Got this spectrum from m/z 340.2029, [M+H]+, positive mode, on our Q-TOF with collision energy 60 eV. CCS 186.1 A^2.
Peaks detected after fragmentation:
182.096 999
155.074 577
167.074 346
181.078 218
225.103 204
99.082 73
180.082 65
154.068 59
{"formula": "C20H25N3O2", "smiles": "CC(NC(=O)NC(C)C1CCCO1)c1ccc(-c2cccnc2)cc1"}
